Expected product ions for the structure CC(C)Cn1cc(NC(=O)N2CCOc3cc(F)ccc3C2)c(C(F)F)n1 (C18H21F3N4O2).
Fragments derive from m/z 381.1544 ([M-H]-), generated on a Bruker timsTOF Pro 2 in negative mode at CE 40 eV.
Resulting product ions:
- tall (over 30%): 168.0942 [C8H11FN3-],166.0679 [C9H9FNO-],124.0333
- medium (5 to 30%): 188.1001 [C8H12F2N3-],164.0520 [C9H7FNO-]
- short (up to 5%): 214.0800 [C9H10F2N3O-],158.0173 [C5H2F2N3O-],157.0096,139.0568 [C8H8FO-],105.0332 [C7H5O-]
